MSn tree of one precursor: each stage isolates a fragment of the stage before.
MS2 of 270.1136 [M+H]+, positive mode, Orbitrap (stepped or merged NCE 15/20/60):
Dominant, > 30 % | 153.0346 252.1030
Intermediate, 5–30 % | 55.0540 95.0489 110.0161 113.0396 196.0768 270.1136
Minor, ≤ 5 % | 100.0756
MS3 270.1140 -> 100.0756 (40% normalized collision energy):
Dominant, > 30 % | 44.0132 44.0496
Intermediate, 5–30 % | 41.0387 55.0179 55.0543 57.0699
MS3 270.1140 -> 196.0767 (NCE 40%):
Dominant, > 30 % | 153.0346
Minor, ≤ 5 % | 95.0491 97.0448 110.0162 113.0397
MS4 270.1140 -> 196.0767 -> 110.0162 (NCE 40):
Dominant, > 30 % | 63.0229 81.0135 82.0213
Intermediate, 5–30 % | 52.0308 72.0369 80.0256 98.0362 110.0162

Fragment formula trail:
C13H17FNO4+ -(C8H7FO3)-> C5H10NO+
C13H17FNO4+ -(C3H6O2)-> C10H11FNO2+ -(C4H8NO)-> C6H3FO+
1. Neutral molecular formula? C13H16FNO4
2. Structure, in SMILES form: N(C(=O)c1ccc(OC)cc1F)C(C)C(C)C(=O)O
